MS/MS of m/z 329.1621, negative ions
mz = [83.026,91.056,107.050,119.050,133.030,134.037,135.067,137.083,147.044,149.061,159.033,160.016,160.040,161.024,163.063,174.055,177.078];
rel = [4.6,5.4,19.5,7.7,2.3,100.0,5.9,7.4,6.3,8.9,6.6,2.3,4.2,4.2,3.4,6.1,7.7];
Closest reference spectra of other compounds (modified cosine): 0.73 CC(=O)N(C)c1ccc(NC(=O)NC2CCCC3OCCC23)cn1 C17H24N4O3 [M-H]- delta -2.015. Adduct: [M-H]-. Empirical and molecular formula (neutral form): C17H22N4O3. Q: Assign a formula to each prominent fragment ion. 177.078 C8H9N4O-, 149.061 C9H9O2-, 134.037 C6H4N3O-, 119.050 C8H7O-, 107.050 C7H7O-. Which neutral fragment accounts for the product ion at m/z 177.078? C9H12O2. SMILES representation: COc1ccc(CCC(=O)Nc2nnc3n2CCCC3)cc1OC. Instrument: Bruker timsTOF Pro 2. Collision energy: 60 eV. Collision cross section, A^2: 184.2.
